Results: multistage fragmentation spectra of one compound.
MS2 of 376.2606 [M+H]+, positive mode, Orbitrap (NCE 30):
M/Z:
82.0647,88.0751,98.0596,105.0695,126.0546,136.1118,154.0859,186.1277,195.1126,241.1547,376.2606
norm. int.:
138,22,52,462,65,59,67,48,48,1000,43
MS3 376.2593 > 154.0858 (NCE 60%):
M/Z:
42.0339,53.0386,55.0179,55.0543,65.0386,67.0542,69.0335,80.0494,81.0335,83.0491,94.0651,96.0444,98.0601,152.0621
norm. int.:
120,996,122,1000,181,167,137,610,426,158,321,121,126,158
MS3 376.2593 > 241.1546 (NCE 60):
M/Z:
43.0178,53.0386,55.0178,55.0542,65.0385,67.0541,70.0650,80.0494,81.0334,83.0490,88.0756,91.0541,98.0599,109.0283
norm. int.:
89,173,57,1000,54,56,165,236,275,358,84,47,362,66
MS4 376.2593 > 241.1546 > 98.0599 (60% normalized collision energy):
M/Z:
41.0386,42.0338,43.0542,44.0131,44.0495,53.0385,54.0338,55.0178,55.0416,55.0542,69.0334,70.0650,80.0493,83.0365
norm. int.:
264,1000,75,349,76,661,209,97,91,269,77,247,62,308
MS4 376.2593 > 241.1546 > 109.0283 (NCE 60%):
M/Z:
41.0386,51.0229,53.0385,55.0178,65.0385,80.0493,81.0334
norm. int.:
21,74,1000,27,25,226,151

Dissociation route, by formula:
C21H34N3O3+ -(C13H22N2O)-> C8H12NO2+
C21H34N3O3+ -(C9H13N)-> C12H21N2O3+ -(C7H13NO2)-> C5H8NO+
Elemental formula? C21H33N3O3. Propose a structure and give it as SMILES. c1(CN(C)C(=O)NCC2(N3CCOCC3)CC(OCC)C2)cccc(C)c1.
